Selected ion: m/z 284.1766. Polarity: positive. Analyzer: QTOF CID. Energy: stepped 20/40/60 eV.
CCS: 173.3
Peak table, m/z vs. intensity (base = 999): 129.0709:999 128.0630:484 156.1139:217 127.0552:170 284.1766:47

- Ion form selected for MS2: [M+H]+
- Neutral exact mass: 283.1685
- Assign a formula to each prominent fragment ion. 156.1139 C7H14N3O+; 129.0709 C10H9+; 128.0630 C10H8+; 127.0552 C10H7+
- Neutral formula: C17H21N3O
- What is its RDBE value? 9
- Tentative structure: CC(C)(C)c1nc(CN2C3CCC2c2ccccc23)no1
